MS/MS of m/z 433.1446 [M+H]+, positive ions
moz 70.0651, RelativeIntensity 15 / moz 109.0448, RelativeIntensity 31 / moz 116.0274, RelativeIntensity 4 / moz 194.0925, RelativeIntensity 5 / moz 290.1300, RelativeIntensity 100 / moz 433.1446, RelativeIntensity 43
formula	C19H21FN6O3S
fragments	290.1300 C15H17FN3O2+; 194.0925 C9H12N3O2+; 116.0274 C3H6N3S+; 109.0448 C7H6F+; 70.0651 C4H8N+
rdbe	12
smiles	C12(CCN(CC(=O)Nc3nnc(C)s3)CC1)NC(=O)N(Cc1ccc(F)cc1)C2=O
instrument	Orbitrap ID-X
collision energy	stepped or merged NCE 20/30/60
